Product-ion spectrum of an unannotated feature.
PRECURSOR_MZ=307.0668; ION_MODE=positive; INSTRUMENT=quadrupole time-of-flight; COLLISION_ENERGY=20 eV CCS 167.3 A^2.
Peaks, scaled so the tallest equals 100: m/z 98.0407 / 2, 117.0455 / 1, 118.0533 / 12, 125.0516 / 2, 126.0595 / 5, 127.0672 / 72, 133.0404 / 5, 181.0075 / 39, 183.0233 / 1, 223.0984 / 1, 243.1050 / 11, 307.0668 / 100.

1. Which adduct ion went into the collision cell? [M+H]+
2. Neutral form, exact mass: 306.0587
3. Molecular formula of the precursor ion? C13H12FN4O2S+
4. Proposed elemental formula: C13H11FN4O2S
5. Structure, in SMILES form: CN(c1ncccc1F)S(=O)(=O)c1c[nH]c2ncccc12
